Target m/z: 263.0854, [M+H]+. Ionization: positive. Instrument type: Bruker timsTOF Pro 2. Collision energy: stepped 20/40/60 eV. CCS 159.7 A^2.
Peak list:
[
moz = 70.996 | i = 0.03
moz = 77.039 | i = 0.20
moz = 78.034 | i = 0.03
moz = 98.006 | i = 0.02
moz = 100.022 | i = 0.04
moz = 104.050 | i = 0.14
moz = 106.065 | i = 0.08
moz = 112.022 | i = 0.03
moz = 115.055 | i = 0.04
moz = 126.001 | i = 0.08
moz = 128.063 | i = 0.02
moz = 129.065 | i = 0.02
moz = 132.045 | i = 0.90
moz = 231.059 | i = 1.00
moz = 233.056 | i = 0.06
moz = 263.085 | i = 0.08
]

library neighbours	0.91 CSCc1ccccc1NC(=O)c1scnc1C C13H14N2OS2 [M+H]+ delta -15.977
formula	C13H14N2O2S
fragments	231.059 C12H11N2OS+; 132.045 C8H6NO+; 126.001 C5H4NOS+; 104.050 C7H6N+; 77.039 C6H5+
neutral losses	CH4O (methanol) to 231.059
groups	amide; methoxy; benzene ring; thiazole
smiles	N(C(=O)c1scnc1C)c1ccccc1COC
